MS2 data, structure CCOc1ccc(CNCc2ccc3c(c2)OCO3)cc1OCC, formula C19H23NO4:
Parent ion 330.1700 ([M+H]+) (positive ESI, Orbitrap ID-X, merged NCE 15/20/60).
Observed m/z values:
tall [over 30%] at m/z 123.0438, 179.1066.
medium [5 to 30%] at m/z 151.0752.
short [up to 5%] at m/z 95.0489, 135.0440.
